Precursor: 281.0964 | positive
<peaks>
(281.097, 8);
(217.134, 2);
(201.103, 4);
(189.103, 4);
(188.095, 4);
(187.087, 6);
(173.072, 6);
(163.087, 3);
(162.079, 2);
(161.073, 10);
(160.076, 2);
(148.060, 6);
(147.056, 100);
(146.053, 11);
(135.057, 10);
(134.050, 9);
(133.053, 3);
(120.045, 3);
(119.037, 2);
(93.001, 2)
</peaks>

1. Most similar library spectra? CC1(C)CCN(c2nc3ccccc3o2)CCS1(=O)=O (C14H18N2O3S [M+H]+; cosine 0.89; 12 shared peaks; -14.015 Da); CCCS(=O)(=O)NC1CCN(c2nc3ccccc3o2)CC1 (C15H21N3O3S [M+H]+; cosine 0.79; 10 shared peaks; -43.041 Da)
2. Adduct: [M+H]+
3. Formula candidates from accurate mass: C13H16N2O3S (+3.4 ppm), C14H9FN6 (+6.6 ppm), C7H17N6O2PS (+7.1 ppm), C10H14F2N2O5 (+7.3 ppm); 35 CHNOPSFCl formulas within 10 ppm
4. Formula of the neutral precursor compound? C13H16N2O3S
5. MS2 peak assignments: 201.103 C12H13N2O+; 189.103 C11H13N2O+; 188.095 C11H12N2O+; 187.087 C11H11N2O+; 173.072 C10H9N2O+; 147.056 C8H7N2O+; 135.057 C7H7N2O+
6. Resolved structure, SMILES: CC1CCN(c2nc3ccccc3o2)CCS1(=O)=O
7. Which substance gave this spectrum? 4-(1,3-benzoxazol-2-yl)-7-methyl-1lambda6,4-thiazepane-1,1-dione
8. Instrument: Bruker timsTOF Pro 2
9. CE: 40 eV
